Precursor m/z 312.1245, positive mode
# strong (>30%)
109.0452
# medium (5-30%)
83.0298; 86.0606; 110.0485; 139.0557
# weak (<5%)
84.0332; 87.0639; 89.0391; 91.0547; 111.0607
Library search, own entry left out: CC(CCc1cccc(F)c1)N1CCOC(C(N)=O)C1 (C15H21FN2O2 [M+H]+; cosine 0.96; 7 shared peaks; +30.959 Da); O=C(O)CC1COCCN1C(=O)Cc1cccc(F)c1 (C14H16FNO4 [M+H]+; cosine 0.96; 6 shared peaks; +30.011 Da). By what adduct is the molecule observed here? [M+H]+. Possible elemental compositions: C11H14F5N5 (+0.9 ppm), C15H18FNO5 (+1.0 ppm), C18H18ClN3 (-5.5 ppm), C13H18ClN5O2 (+7.5 ppm), C15H19ClFN3O (-9.1 ppm); 40 CHNOPSFCl formulas within 10 ppm. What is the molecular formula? C15H18FNO5. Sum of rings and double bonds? 7. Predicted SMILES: N1(C(=O)Cc2cc(F)ccc2OC)CCOCC1CC(=O)O. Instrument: Bruker timsTOF Pro 2. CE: 60 eV. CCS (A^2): 167.0.
